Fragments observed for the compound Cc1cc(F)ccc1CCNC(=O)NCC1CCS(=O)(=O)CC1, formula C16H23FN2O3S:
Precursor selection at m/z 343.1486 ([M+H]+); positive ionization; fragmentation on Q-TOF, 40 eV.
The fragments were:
**above 30% of base peak** 81.069,137.076,147.048
**5-30%** 79.054,115.055,117.070,149.045,164.074
**below 5%** 83.085
